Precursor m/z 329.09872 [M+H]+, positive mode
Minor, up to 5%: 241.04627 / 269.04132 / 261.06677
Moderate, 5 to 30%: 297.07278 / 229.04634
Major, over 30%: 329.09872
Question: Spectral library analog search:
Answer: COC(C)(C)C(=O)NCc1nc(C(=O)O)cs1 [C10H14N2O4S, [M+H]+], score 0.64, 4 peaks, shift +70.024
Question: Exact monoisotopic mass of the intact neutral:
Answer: 328.0915
Question: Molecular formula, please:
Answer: C14H20N2O3S2
Question: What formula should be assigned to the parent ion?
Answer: C14H21N2O3S2+
Question: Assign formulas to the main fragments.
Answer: 297.07278 C13H17N2O2S2+; 241.04627 C10H13N2OS2+; 229.04634 C9H13N2OS2+
Question: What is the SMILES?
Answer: CCC(Sc1nc2c(c(=O)n1CC)SC(C)C2)C(=O)OC
Question: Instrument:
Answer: Orbitrap ID-X
Question: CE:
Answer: 20% (normalized)
